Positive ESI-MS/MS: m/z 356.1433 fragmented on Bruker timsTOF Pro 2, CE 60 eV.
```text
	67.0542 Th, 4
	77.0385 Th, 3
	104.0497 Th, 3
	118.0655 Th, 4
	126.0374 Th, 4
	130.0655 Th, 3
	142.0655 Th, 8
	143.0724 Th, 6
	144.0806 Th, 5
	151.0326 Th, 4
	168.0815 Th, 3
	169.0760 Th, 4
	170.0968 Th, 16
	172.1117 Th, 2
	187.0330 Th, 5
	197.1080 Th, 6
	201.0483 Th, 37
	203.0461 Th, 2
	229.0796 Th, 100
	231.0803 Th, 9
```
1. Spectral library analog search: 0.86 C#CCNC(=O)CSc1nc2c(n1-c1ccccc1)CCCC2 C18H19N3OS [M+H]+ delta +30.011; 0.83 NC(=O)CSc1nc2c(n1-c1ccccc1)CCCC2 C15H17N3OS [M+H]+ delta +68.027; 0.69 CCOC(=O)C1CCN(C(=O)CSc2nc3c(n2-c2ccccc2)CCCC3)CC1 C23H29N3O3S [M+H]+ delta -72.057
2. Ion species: [M+H-NH3]+
3. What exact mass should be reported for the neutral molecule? 372.1620
4. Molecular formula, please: C19H24N4O2S
5. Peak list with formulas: 229.0796 C13H13N2S+, 201.0483 C11H9N2S+, 197.1080 C13H13N2+, 187.0330 C10H7N2S+, 169.0760 C11H9N2+, 151.0326 C7H7N2S+, 77.0385 C6H5+, 67.0542 C5H7+
6. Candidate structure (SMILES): CC(C)C(Sc1nc2c(n1-c1ccccc1)CCCC2)C(=O)NC(N)=O
